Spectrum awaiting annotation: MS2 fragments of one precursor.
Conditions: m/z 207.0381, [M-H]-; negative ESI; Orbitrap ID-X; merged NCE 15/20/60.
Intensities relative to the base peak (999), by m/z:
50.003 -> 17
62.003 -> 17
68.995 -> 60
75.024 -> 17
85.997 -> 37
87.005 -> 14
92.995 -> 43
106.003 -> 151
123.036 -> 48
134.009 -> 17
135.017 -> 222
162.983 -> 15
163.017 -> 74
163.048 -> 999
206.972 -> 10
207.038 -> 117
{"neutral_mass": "208.0460", "precursor_ion": "C7H6F3N2O2-", "fragments": "163.048 C6H6F3N2-, 135.017 C4H2F3N2-, 123.036 C6H4FN2-, 68.995 CF3-", "neutral_losses": "CO2 (carbon dioxide) to 163.048", "formula": "C7H7F3N2O2", "rdbe": "4", "groups": "carboxylic acid; pyrazole; trifluoromethyl", "smiles": "CCn1cc(C(=O)O)c(C(F)(F)F)n1", "name": "1-ethyl-3-(trifluoromethyl)-1h-pyrazole-4-carboxylic acid"}
